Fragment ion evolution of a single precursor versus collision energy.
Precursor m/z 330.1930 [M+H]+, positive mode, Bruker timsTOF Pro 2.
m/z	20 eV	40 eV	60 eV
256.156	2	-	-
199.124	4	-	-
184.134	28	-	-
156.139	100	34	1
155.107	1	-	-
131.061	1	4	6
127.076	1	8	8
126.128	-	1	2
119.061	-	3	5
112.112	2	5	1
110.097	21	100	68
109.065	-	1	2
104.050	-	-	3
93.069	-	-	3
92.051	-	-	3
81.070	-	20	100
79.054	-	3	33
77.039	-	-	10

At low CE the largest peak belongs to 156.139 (C9H18NO+); by high CE, 81.070 (C6H9+) is largest.
Fragments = 184.134 C10H18NO2+, 156.139 C9H18NO+, 110.097 C7H12N+, 81.070 C6H9+, 79.054 C6H7+
Formula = C17H23N5O2
Smiles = CCOC(=O)C1(NCc2nnnn2-c2ccccc2)CCCCC1
